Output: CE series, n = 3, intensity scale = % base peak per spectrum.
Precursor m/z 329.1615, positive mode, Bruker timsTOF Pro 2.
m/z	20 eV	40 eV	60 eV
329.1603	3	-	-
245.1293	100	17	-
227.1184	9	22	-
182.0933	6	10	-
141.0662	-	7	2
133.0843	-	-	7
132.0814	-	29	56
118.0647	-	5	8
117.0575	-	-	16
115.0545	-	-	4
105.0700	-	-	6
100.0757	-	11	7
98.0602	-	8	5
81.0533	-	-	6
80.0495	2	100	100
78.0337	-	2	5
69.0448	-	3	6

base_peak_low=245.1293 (C14H17N2O2+); base_peak_high=80.0495 (C5H6N+)
1. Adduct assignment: [M+H]+
2. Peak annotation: 245.1293 C14H17N2O2+, 227.1184 C14H15N2O+, 132.0814 C9H10N+, 117.0575 C8H7N+, 100.0757 C5H10NO+, 80.0495 C5H6N+
3. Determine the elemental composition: C17H20N4O3
4. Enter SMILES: N1(CC(=O)N2CCc3ccccc32)CC(O)CC1c1nc(C)no1
